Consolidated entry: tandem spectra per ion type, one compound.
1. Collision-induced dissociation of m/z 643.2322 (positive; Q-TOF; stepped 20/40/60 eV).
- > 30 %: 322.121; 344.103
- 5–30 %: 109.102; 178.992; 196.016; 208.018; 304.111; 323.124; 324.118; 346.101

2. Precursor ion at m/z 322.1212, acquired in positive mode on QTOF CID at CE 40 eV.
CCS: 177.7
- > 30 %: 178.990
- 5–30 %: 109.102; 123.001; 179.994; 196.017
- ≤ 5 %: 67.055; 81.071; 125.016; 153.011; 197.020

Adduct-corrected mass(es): 321.1125 from 643.2322 as [2M+H]+; 321.1139 from 322.1212 as [M+H]+.
1. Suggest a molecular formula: C17H20ClNO3
2. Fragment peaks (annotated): from the [M+H]+ precursor, 196.017 C9H7ClNO2+; 178.990 C9H4ClO2+; 125.016 C7H6Cl+; 123.001 C7H4Cl+; 109.102 C8H13+
3. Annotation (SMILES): O=C(NCC1CCCC(CO)C1)c1cc2cc(Cl)ccc2o1
4. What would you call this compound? 5-chloro-N-{[(1S,3R)-3-(hydroxymethyl)cyclohexyl]methyl}-1-benzofuran-2-carboxamide
